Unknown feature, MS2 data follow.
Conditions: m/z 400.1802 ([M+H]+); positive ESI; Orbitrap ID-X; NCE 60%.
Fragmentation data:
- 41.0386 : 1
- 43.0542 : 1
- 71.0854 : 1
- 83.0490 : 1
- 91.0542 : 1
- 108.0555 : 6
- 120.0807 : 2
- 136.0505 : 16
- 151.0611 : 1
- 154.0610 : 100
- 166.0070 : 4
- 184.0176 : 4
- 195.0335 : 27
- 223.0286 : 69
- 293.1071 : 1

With [M+H]+ as the ion type, we get M = 400.1802 - 1.0073 = 399.1729.
Elemental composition C20H25N5O2S (+0.1 ppm, RDBE 11), picked from 43 formulas within 5 ppm.
Fragments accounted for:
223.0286 C8H7N4O2S+, loss of C12H19N
195.0335 C7H7N4OS+, loss of C13H19NO
166.0070 C6H4N3OS+, loss of C14H22N2O
Identified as CC(C)CCn1c(SCC(=O)N(C)c2ccccc2)nc2cn(C)nc2c1=O (molecular formula C20H25N5O2S).
